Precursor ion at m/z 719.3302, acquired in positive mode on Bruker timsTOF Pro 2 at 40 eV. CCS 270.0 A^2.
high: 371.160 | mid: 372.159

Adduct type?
[2M+Na]+
exact_mass_neutral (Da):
348.1699
Q: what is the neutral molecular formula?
C19H20N6O
What's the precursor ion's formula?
C38H40N12NaO2+
